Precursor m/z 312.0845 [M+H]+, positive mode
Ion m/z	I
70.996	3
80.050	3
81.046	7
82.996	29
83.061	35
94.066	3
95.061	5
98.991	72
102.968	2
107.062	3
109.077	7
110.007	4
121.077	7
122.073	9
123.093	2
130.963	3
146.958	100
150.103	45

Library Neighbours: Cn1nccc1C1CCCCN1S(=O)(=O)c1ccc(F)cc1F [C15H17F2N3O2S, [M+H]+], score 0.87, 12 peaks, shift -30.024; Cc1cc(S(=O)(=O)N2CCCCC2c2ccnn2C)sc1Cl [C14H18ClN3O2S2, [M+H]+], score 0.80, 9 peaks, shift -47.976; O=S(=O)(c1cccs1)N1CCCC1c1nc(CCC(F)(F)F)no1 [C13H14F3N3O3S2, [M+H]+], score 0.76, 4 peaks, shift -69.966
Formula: C13H17N3O2S2
Smiles: Cn1nccc1C1CCCCN1S(=O)(=O)c1cccs1
Instrument: Bruker timsTOF Pro 2
Collision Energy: 60 eV
Ccs: 164.7
